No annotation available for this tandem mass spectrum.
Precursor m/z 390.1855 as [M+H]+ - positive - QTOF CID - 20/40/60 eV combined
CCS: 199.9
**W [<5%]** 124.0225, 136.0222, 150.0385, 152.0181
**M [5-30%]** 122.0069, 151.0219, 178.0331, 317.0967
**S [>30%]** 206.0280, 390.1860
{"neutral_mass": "389.1773", "precursor_ion": "C20H28N3O3S+", "fragments": "206.0280 C10H8NO2S+; 178.0331 C9H8NOS+; 151.0219 C8H7OS+", "formula": "C20H27N3O3S", "rdbe": "9", "groups": "amide; lactam; thioether; benzene ring; piperidine", "smiles": "CC(C)N(C)C(=O)C1CCN(C(=O)c2ccc3c(c2)NC(=O)CCS3)CC1"}
